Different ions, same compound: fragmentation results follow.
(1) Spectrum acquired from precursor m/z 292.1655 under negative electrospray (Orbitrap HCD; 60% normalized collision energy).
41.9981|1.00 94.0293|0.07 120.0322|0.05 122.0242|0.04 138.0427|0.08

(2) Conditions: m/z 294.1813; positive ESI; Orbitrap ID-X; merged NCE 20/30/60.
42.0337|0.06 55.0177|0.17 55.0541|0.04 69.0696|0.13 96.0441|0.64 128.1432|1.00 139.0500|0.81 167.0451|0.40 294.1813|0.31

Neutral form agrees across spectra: 293.1728 from 292.1655 as [M-H]-; 293.1740 from 294.1813 as [M+H]+.
Which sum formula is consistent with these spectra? C15H23N3O3
Determine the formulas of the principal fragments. from the [M+H]+ precursor, 167.0451 C7H7N2O3+, 139.0500 C6H7N2O2+, 128.1432 C8H18N+, 96.0441 C5H6NO+, 55.0177 C3H3O+
Canonical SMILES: Cc1[nH]c(=O)[nH]c(=O)c1CC(=O)N1CC(C)CCCC1C
